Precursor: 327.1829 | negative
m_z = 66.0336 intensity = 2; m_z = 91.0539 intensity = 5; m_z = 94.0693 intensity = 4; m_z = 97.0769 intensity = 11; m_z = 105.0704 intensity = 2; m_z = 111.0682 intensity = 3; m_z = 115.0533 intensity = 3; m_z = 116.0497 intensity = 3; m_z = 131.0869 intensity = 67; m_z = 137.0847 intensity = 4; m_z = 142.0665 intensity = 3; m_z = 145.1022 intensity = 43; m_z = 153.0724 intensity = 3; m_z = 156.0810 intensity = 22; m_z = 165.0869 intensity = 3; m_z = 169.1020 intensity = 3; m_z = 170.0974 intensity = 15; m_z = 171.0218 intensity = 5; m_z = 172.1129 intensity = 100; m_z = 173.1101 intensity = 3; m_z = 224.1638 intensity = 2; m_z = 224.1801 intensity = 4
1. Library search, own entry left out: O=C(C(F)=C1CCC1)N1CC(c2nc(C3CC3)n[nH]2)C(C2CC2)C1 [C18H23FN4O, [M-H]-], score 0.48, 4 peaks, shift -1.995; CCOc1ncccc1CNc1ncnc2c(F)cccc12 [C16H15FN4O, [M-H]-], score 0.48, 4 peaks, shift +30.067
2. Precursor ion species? [M-H]-
3. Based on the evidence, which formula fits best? C18H24N4O2
4. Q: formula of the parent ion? C18H23N4O2-
5. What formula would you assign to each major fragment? 172.1129 C12H14N-; 145.1022 C11H13-; 131.0869 C10H11-
6. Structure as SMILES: N1(CCc2cn(CC(=O)O)nn2)CC(c2ccccc2C)CC1C
7. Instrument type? Bruker timsTOF Pro 2
8. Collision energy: 40 eV
9. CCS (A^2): 183.4
